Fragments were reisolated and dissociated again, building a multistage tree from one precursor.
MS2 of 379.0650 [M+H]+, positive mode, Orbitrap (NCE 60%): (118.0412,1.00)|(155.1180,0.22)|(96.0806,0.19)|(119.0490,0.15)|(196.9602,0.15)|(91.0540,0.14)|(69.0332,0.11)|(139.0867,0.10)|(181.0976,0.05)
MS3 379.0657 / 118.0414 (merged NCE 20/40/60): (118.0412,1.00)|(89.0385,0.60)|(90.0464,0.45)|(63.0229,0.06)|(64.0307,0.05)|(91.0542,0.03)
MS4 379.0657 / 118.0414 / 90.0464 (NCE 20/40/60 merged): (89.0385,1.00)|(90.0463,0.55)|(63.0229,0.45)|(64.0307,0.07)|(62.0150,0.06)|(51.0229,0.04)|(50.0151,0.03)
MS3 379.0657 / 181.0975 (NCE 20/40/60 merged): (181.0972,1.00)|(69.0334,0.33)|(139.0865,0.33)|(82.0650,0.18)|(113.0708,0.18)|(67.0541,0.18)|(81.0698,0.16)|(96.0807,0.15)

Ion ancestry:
C17H20BrN2O3+, minus C9H14BrN2O2 gives C8H6O+, minus CO gives C7H6+
C17H20BrN2O3+, minus C8H7BrO gives C9H13N2O2+
Q: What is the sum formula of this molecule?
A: C17H19BrN2O3
Q: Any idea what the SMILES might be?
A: O=C1CC2(CCN(C(=O)C3COc4ccc(Br)cc43)CC2)CN1
